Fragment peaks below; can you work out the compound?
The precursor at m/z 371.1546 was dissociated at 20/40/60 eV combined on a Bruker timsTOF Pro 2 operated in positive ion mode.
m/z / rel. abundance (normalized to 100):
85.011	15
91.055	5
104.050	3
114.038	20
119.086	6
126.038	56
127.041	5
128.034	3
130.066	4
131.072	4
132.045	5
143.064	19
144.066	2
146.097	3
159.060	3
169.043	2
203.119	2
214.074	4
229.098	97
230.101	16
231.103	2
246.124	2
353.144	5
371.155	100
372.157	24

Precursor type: [M+H]+. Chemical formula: C19H22N4O2S. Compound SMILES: Cc1nc(CCNC(=O)c2nn(-c3cccc(C(C)C)c3)cc2O)cs1. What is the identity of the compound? 4-hydroxy-N-[2-(2-methyl-1,3-thiazol-4-yl)ethyl]-1-[3-(propan-2-yl)phenyl]-1H-pyrazole-3-carboxamide.
